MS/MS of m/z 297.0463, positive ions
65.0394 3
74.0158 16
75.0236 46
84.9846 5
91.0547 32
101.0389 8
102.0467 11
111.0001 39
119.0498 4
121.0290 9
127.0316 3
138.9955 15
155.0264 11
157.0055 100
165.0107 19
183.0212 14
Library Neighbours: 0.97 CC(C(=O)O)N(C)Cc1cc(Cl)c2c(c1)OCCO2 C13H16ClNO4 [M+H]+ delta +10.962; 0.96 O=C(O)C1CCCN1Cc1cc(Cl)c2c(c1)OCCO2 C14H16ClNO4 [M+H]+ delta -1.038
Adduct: [M+H]+
Formula: C13H13ClN2O2S
Smiles: Clc1cc(CNCc2cncs2)cc2c1OCCO2
Name: [(8-chloro-2,3-dihydro-1,4-benzodioxin-6-yl)methyl][(1,3-thiazol-5-yl)methyl]amine
Instrument: Bruker timsTOF Pro 2
Collision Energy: 60 eV
Ccs: 168.4
